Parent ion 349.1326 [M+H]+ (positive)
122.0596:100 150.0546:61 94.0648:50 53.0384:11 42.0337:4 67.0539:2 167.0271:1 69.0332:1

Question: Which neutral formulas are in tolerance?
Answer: C16H20N4O3S (-0.8 ppm), C19H16F4N2 (+1.0 ppm), C11H27Cl2N4O2P (+1.3 ppm), C12H24F3N2O2PS (+1.4 ppm), C9H23ClFN6O3P (+3.3 ppm); 43 CHNOPSFCl formulas within 5 ppm
Question: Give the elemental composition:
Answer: C16H20N4O3S
Question: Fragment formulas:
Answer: 150.0546 C8H8NO2+; 122.0596 C7H8NO+; 94.0648 C6H8N+; 53.0384 C4H5+; 42.0337 C2H4N+
Question: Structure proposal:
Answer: C1CC1c1nc(C)c(C(=O)Nc2nc(CN3CCOCC3)cs2)o1
Question: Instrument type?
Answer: Orbitrap ID-X
Question: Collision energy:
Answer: NCE 60%
